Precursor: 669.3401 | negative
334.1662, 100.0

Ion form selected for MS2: [2M-H]-
What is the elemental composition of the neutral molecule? C18H25NO5
Annotate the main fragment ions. 334.1662 C18H24NO5-
Instrument: Bruker timsTOF Pro 2
Which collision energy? 20 eV
CCS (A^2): 251.1
